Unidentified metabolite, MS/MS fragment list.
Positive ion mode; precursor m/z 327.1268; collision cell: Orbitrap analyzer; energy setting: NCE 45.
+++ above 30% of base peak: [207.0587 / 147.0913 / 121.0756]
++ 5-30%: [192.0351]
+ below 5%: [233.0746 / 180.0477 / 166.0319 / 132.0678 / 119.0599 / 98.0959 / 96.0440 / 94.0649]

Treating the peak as [M+H]+ leaves a neutral of 327.1268 - 1.0073 = 326.1195 Da.
Exam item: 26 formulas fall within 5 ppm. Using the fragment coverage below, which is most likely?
C15H20FN2O3P -0.1 ppm, 98%
C16H20ClFN2O2 -0.6 ppm, 98%
C17H18N4OS -1.9 ppm, 100%
Rather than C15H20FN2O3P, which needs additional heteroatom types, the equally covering C17H18N4OS is selected (-1.9 ppm, RDBE 11).
Fragment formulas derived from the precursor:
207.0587 C10H11N2OS+, loss of C7H8N2
192.0351 C9H8N2OS+, loss of C8H11N2
147.0913 C9H11N2+, loss of C8H8N2OS
121.0756 C7H9N2+, loss of C10H10N2OS
Parts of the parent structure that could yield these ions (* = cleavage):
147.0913 *CCN(CC*)c1ccccn1
Candidate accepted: COc1ccc2sc(N3CCN(c4ccccn4)CC3)nc2c1, C17H18N4OS.
